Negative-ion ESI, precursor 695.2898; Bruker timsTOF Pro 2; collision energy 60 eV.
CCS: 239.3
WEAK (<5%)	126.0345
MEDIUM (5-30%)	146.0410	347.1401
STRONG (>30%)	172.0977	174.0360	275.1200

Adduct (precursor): [2M-H]-
Exact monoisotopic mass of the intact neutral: 348.1485
Deduce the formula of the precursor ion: C36H41F2N4O8-
MS2 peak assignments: 275.1200 C15H16FN2O2-, 174.0360 C10H5FNO-, 172.0977 C8H14NO3-, 146.0410 C9H5FN-
Fragment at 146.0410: C9H5FN-
Deduce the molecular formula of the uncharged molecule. C18H21FN2O4
What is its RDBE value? 9
Which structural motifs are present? carboxylic acid; amide; benzene ring; indole; aryl fluoride
What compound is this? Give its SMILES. O=C(O)CCN(CC1CCCO1)C(=O)Cc1c[nH]c2ccc(F)cc12
